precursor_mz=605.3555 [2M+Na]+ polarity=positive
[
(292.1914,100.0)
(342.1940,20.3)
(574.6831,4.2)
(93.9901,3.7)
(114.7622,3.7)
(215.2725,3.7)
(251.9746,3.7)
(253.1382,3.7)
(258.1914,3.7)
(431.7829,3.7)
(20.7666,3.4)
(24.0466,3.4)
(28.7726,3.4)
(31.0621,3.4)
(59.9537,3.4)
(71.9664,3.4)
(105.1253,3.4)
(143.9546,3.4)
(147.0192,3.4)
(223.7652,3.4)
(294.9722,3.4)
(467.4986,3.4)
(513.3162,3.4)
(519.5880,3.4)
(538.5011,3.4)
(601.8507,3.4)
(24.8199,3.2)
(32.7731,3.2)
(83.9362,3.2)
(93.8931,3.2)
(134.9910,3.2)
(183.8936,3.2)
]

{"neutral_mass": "291.1834", "formula": "C17H25NO3", "precursor_ion": "C34H50N2NaO6+", "groups": "amide; methoxy; benzene ring; pyrrolidine", "name": "1-[3-(methoxymethyl)-3-methylpyrrolidin-1-yl]-3-(3-methylphenoxy)propan-1-one", "smiles": "CC1(COC)CCN(C(=O)CCOc2cccc(C)c2)C1", "instrument": "Bruker timsTOF Pro 2", "collision_energy": "20/40/60 eV combined", "ccs": "240.3"}
